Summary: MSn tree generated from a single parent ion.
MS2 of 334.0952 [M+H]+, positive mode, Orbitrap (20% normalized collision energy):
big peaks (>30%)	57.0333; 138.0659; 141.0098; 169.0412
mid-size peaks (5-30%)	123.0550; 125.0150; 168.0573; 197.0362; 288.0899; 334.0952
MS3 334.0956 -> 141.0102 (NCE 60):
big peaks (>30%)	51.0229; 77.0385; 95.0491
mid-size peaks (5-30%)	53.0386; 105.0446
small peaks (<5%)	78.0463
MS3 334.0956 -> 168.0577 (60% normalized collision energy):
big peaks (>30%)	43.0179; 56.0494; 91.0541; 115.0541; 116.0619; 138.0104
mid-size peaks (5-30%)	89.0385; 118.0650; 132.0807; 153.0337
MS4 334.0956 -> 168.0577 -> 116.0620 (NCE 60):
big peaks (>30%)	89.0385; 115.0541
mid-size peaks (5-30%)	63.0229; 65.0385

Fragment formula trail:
C16H17ClN3O3+ -(C9H11N3O2)-> C7H6ClO+
C16H17ClN3O3+ -(C7H6N2O3)-> C9H11ClN+ -(ClH3N)-> C9H8+
Q: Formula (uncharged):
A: C16H16ClN3O3
Q: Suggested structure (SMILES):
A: c1(C(=O)NC(CC)(C(=O)O)c2ccc(Cl)cc2)ccnc(C)n1
